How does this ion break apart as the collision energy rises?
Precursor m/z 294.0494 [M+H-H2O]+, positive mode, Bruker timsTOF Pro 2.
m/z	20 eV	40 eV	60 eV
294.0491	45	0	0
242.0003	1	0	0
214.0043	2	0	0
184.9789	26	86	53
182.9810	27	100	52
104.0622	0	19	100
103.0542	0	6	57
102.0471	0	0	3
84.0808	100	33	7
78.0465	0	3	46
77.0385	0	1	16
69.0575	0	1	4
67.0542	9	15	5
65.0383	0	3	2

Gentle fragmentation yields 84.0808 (C5H10N+) as the main ion, while stronger fragmentation makes 104.0622 (C8H8+) the main ion.
1. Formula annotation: C14H18BrNO2
2. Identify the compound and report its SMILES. C(O)(CNC(=O)Cc1ccc(Br)cc1C)C1CC1
3. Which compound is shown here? 2-(4-bromo-2-methylphenyl)-N-(2-cyclopropyl-2-hydroxyethyl)acetamide
